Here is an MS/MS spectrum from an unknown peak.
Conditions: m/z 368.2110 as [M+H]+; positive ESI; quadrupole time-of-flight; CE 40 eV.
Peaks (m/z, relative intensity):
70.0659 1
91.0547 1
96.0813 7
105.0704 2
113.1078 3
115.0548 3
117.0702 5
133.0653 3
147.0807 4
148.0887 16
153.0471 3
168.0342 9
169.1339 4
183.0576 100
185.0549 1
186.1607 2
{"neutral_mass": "367.2027", "precursor_ion": "C19H31ClN3O2+", "fragments": "183.0576 C10H12ClO+; 169.1339 C9H17N2O+; 147.0807 C10H11O+; 117.0702 C9H9+; 96.0813 C6H10N+", "formula": "C19H30ClN3O2", "rdbe": "6", "groups": "amide; methoxy; secondary amine; tertiary amine; benzene ring; piperidine; aryl chloride", "smiles": "COc1c(C)cc(C(C)NC2CCN(CC(=O)N(C)C)CC2)cc1Cl", "name": "2-(4-{[1-(3-chloro-4-methoxy-5-methylphenyl)ethyl]amino}piperidin-1-yl)-N,N-dimethylacetamide"}
